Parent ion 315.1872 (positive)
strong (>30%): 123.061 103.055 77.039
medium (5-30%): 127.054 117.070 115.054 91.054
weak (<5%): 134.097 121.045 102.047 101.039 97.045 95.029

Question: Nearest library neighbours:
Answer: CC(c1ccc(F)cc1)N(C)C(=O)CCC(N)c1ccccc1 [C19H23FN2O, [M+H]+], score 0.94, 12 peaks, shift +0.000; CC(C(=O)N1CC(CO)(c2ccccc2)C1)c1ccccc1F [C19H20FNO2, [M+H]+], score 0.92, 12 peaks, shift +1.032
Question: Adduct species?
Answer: [M+H]+
Question: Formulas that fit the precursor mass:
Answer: C19H23FN2O (+1.5 ppm), C13H25F3N2O3 (-5.7 ppm), C14H29F2O3P (-7.4 ppm); 23 CHNOPSFCl formulas within 10 ppm
Question: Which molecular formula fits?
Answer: C19H23FN2O
Question: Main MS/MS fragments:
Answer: 123.061 C8H8F+, 103.055 C8H7+, 77.039 C6H5+
Question: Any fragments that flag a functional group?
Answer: 91.054 = benzyl/tropylium; 77.039 = phenyl
Question: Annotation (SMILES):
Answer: c1(F)ccccc1C(C)N(C)C(=O)CCC(N)c1ccccc1
Question: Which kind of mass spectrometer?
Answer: Bruker timsTOF Pro 2
Question: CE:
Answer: 60 eV
Question: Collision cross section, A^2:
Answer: 177.8
